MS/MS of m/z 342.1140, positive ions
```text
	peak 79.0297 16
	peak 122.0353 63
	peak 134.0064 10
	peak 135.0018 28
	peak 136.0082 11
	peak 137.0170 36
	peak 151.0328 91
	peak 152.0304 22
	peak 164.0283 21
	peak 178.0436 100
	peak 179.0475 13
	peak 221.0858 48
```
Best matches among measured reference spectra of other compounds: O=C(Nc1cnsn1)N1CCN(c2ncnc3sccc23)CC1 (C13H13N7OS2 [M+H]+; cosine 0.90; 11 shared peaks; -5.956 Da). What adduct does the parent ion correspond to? [M+H]+. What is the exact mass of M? 341.1059. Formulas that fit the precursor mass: C19H16FNO4 (+1.1 ppm), C11H17F6NO4 (+1.6 ppm), C13H20N5O2PS (-2.4 ppm), C15H15N7OS (+2.5 ppm); 72 CHNOPSFCl formulas within 10 ppm. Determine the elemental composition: C15H15N7OS. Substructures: urea; piperazine; thiophene; pyrimidine. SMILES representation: O=C(Nc1ccncn1)N1CCN(c2ncnc3sccc23)CC1. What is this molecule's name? N-(pyrimidin-4-yl)-4-{thieno[2,3-d]pyrimidin-4-yl}piperazine-1-carboxamide. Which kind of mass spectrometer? Bruker timsTOF Pro 2. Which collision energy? 60 eV. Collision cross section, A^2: 183.8.
